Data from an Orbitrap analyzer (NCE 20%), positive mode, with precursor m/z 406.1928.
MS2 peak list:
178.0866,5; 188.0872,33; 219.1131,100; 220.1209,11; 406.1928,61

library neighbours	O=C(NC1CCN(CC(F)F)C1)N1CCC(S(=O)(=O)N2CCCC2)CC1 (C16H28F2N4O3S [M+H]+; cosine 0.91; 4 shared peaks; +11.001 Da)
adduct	[M+H]+
neutral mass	405.1853
formula	C24H24FN3O2
fragments	220.1209 C12H16N2O2+, 219.1131 C12H15N2O2+, 188.0872 C12H11FN+, 178.0866 C10H12NO2+
groups	tertiary amine, aniline nitrogen, benzene ring, pyridine, piperazine, aryl fluoride
smiles	Fc1ccc(-c2cncc(CN3CCN(c4cccc5c4OCCO5)CC3)c2)cc1
name	Adoprazine
